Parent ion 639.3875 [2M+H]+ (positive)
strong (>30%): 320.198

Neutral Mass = 319.1896
Formula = C17H25N3O3
Precursor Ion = C34H51N6O6+
Instrument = Bruker timsTOF Pro 2
Collision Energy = 20 eV
Ccs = 260.1
